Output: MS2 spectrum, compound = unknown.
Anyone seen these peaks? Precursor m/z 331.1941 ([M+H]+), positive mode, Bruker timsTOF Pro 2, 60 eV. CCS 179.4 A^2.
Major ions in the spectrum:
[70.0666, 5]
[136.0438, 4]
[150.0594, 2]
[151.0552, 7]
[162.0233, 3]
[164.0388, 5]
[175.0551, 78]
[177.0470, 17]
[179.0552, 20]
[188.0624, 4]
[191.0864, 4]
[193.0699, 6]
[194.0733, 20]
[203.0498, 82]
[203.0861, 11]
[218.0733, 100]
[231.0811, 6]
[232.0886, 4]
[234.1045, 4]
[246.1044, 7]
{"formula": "C18H23FN4O", "smiles": "COc1ccc2c(NC3CCN(C4CCCC4)C3)ncnc2c1F", "name": "N-(1-cyclopentylpyrrolidin-3-yl)-8-fluoro-7-methoxyquinazolin-4-amine"}
